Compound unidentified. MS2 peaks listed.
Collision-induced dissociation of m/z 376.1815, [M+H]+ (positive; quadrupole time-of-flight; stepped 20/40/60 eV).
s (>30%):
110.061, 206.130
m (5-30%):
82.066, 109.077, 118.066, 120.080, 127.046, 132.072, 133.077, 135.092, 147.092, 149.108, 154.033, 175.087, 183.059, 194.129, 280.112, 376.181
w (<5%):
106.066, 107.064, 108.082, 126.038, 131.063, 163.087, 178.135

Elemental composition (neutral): C18H25N5O2S. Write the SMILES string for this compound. Cc1nc(C)c(CC(=O)NCC2CC(=O)N(C)C2c2cnn(C)c2C)s1.
